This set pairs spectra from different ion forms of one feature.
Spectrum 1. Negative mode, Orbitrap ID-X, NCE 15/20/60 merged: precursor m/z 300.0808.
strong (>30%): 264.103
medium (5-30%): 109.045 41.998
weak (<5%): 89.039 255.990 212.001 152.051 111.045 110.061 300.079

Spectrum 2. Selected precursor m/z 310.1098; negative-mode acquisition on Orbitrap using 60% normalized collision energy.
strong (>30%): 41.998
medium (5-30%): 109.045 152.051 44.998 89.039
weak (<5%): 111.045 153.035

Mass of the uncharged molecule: 265.1114 from 300.0808 as [M+Cl]-; 265.1116 from 310.1098 as [M+HCOO]-.
formula: C14H16FNO3
fragments: from the [M+HCOO]- precursor, 111.045 C6H7O2-, 109.045 C7H6F-, 89.039 C7H5-, 44.998 CHO2-, 41.998 CNO-
smiles: Cc1ccc(F)cc1C(=O)NC1CCC(C(=O)O)C1
